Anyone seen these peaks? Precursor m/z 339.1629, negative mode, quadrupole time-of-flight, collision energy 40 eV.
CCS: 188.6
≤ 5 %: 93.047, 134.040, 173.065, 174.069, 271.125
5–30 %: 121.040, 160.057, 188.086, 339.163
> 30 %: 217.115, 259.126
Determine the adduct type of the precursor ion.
[M-H]-
What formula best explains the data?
C19H21FN4O
Putative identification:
1-[4-(6-fluoro-1H-indol-3-yl)piperidin-1-yl]-3-(1H-imidazol-4-yl)propan-1-one
Q: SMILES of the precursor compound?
O=C(CCc1c[nH]cn1)N1CCC(c2c[nH]c3cc(F)ccc23)CC1
